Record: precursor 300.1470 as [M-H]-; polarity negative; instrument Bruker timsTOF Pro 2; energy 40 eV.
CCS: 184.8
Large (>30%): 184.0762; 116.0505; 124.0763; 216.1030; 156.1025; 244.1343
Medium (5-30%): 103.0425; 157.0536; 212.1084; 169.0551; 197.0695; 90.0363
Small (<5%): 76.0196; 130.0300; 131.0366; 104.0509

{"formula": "C15H19N5O2", "smiles": "C1CCC1(CCOC)C(=O)Nc1ccc(-c2nnn[nH]2)cc1"}
